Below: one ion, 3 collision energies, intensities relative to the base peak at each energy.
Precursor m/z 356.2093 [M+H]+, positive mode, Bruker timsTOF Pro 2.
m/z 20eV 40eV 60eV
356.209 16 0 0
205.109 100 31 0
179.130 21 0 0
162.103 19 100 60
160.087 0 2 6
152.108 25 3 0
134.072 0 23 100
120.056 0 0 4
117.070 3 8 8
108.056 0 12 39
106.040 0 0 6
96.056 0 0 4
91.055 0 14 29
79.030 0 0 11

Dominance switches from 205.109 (C10H13N4O+) to 134.072 (C7H8N3+) across the collision energy range.
fragments: 205.109 C10H13N4O+, 179.130 C9H15N4+, 162.103 C9H12N3+, 152.108 C9H14NO+, 134.072 C7H8N3+, 108.056 C5H6N3+, 91.055 C7H7+, 79.030 C4H3N2+
formula: C19H25N5O2
smiles: O=C(NC(CO)Cc1ccccc1)NC1CCCN(c2ncccn2)C1
